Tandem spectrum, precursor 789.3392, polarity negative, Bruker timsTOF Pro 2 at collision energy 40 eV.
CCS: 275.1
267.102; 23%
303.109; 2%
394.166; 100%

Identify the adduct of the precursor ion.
[2M-H]-
If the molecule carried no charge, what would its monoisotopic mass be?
395.1733
Which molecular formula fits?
C23H25NO5
For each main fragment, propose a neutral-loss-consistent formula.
394.166 C23H24NO5-
Identify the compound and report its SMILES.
O=C(O)CC1CN(C(=O)C2CC2c2ccc(OCc3ccccc3)cc2)CCO1
